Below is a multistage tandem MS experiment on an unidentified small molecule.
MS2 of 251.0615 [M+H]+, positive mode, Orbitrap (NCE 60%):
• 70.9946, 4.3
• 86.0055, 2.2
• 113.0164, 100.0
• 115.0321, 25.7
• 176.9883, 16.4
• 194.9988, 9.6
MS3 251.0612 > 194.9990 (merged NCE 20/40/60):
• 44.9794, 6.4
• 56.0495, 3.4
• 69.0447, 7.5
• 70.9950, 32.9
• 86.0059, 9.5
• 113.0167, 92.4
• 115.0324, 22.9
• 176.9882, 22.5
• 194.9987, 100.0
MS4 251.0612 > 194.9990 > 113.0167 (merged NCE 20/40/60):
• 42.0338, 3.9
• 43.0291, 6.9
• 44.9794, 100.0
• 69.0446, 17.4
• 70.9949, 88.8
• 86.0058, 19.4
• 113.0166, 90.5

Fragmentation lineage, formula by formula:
C8H16N2O3PS+ -(C4H8)-> C4H8N2O3PS+ -(H3O3P)-> C4H5N2S+
1. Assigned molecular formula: C8H15N2O3PS
2. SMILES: c1sc(N)nc1CP(=O)(OCC)OCC
